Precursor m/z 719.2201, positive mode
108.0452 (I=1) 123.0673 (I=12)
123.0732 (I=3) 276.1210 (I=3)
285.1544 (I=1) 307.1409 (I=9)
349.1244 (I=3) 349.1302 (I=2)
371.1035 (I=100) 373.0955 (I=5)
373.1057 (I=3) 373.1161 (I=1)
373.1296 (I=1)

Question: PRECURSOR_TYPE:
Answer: [2M+Na]+
Question: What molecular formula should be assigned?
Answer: C17H20N2O4S
Question: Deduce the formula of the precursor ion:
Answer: C34H40N4NaO8S2+
Question: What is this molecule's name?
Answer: N-{4-[(4-methoxyphenyl)sulfamoyl]-3,5-dimethylphenyl}acetamide
Question: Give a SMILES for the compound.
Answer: COc1ccc(NS(=O)(=O)c2c(C)cc(NC(C)=O)cc2C)cc1
Question: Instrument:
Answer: Bruker timsTOF Pro 2
Question: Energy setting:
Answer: 20/40/60 eV combined
Question: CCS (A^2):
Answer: 265.1
